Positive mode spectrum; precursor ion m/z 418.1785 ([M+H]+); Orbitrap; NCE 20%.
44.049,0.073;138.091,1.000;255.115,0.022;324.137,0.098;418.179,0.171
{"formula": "C21H27N3O4S", "rdbe": "10", "smiles": "CCCS(=O)(=O)N1CCc2ccc(NC(=O)NCCOc3ccccc3)cc2C1"}
